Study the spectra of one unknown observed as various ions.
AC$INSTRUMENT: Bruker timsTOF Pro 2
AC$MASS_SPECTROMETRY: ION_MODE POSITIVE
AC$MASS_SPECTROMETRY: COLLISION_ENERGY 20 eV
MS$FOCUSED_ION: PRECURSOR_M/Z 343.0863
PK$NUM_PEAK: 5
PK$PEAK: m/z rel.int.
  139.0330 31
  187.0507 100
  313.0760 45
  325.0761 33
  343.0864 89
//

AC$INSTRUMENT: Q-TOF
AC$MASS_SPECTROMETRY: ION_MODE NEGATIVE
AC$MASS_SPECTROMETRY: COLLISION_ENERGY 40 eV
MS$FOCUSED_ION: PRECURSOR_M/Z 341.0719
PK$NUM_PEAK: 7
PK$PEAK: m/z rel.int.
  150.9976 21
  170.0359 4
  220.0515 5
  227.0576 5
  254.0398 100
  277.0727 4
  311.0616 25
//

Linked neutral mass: 342.0790 from 343.0863 as [M+H]+, 342.0792 from 341.0719 as [M-H]-
- Formula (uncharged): C16H14N4O3S
- Annotated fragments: from the [M+H]+ precursor, 325.0761 C16H13N4O2S+; 313.0760 C15H13N4O2S+; 187.0507 C10H7N2O2+; 139.0330 C6H7N2S+
- SMILES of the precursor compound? c1ccc(-c2nnc(C)o2)cc1C(=O)Nc1nc2c(s1)COCC2
- Substance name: 3-(5-methyl-1,3,4-oxadiazol-2-yl)-N-{4H,6H,7H-pyrano[4,3-d][1,3]thiazol-2-yl}benzamide
